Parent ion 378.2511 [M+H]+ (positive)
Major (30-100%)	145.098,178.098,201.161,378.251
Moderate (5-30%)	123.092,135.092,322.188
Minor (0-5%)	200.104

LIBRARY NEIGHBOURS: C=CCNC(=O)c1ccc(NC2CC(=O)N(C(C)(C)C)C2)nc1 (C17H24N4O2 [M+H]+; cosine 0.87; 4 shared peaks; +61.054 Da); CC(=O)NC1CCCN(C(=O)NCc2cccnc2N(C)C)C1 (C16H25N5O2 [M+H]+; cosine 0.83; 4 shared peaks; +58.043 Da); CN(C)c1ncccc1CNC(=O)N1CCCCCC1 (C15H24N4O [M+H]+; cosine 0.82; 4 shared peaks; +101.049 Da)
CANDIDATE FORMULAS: C19H31N5O3 (+3.0 ppm), C19H31F4N3 (-4.2 ppm), C19H34ClF2N3 (+7.7 ppm), C16H33ClFN7 (-8.4 ppm); 20 CHNOPSFCl formulas within 10 ppm
FORMULA: C19H31N5O3
PRECURSOR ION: C19H32N5O3+
FRAGMENTS: 322.188 C15H24N5O3+, 201.161 C10H21N2O2+, 178.098 C9H12N3O+, 145.098 C6H13N2O2+, 135.092 C8H11N2+, 123.092 C7H11N2+
NEUTRAL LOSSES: C4H8 (butene) to 322.188
SMILES: CN(C)c1ncccc1CNC(=O)N1CCCC(NC(=O)OC(C)(C)C)C1
INSTRUMENT: Bruker timsTOF Pro 2
COLLISION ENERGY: 20 eV
CCS: 193.5
